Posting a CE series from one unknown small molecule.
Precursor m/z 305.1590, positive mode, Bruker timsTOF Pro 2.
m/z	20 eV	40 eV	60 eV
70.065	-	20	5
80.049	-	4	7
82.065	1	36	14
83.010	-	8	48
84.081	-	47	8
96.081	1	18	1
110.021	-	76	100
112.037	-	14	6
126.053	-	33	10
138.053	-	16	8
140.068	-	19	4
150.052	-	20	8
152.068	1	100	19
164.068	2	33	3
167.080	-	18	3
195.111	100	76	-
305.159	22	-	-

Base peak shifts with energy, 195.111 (C8H14F3N2+) first, then 110.021 (C3H3F3N+) at the top of the ramp.
ADDUCT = [M+H]+
FORMULA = C13H19F3N4O
SMILES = FC(F)(F)CN1CCCN(Cc2noc(C3CC3)n2)CC1
